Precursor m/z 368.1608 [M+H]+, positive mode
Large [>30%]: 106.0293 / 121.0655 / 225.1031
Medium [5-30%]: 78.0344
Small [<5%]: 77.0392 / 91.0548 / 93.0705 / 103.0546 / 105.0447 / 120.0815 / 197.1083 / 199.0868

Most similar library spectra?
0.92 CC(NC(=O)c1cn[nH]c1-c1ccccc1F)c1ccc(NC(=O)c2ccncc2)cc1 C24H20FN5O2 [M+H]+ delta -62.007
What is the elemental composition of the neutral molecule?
C20H21N3O4
Precursor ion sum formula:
C20H22N3O4+
Compound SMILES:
CC(NC(=O)C1(C(=O)O)CCC1)c1ccc(NC(=O)c2ccncc2)cc1
Instrument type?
Bruker timsTOF Pro 2
Collision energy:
40 eV
CCS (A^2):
179.4
